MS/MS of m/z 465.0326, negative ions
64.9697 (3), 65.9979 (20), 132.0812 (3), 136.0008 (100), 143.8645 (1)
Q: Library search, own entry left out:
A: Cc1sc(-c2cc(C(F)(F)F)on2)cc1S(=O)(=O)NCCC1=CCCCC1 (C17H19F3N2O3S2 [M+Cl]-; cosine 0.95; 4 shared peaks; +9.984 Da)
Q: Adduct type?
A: [M+Cl]-
Q: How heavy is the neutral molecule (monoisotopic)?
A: 430.0633
Q: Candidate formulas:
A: C18H17F3N2O3S2 (-0.2 ppm), C15H16ClFN6O4S (+1.3 ppm), C25H16Cl2N2O (-1.8 ppm), C16H22F3O4PS2 (-4.0 ppm), C16H17ClF2N6S2 (+4.5 ppm); 170 CHNOPSFCl formulas within 5 ppm
Q: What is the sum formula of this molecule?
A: C18H17F3N2O3S2
Q: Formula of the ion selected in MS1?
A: C18H17ClF3N2O3S2-
Q: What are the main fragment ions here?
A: 132.0812 C9H10N-; 65.9979 C3NO-
Q: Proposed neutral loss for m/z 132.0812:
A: C9H7ClF3NO3S2
Q: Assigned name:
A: 2-methyl-N-(2-phenylpropyl)-5-[5-(trifluoromethyl)-1,2-oxazol-3-yl]thiophene-3-sulfonamide
Q: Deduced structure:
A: Cc1sc(-c2cc(C(F)(F)F)on2)cc1S(=O)(=O)NCC(C)c1ccccc1
Q: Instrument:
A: Orbitrap ID-X
Q: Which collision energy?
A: 60% (normalized)
